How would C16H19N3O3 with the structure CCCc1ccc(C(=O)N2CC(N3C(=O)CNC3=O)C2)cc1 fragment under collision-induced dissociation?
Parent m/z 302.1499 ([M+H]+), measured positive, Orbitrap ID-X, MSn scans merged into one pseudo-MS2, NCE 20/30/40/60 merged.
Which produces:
intense, above 30% of base peak	147.0803, 91.0540, 302.1498, 157.0606
moderate, 5-30%	65.0385, 147.0915, 56.0130, 127.0501, 129.0657, 117.0697, 99.0551, 137.0959, 90.0463
faint, below 5%	56.0494, 77.0384, 95.0490, 79.0540, 44.0494
